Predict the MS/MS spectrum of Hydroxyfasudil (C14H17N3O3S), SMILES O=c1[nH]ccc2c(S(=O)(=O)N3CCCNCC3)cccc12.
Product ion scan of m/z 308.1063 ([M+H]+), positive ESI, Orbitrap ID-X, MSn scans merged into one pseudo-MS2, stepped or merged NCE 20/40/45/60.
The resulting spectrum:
<mz>42.034 44.049 56.049 58.065 63.023 68.049 69.057 70.065 71.060 85.076 89.039 99.092 116.049 117.033 128.049 144.044 146.060 160.039 162.055 308.107</mz>
<intensity>0.15 0.16 0.05 0.12 0.06 0.15 0.08 0.17 0.07 0.07 0.16 1.00 0.11 0.07 0.09 0.11 0.20 0.09 0.31 0.56</intensity>
